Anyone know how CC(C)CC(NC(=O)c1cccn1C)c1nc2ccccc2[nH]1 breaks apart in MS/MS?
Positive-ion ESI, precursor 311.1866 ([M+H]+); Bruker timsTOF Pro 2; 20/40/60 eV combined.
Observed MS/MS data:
strong (>30%): 108.045 131.061 132.068 187.124 311.187
medium (5-30%): 80.050 145.077 230.130
Ion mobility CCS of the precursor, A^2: 180.3
